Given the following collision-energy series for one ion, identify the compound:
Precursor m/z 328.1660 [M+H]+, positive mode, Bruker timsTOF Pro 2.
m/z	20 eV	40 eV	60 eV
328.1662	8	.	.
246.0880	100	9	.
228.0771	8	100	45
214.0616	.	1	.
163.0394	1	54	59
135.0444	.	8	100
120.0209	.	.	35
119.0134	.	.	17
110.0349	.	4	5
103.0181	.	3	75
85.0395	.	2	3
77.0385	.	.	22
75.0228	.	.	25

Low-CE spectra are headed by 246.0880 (C12H12N3O3+); high-CE spectra are headed by 135.0444 (C8H7O2+).
Q: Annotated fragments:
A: 246.0880 C12H12N3O3+; 228.0771 C12H10N3O2+; 163.0394 C9H7O3+; 135.0444 C8H7O2+; 120.0209 C5H2N3O+; 119.0134 C7H3O2+; 103.0181 C7H3O+; 77.0385 C6H5+
Q: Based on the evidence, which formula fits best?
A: C18H21N3O3
Q: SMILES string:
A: C1CCC(n2nccc2NC(=O)c2ccc(C(=O)OC)cc2)CC1
Q: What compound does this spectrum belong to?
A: methyl 4-[(1-cyclohexyl-1H-pyrazol-5-yl)carbamoyl]benzoate
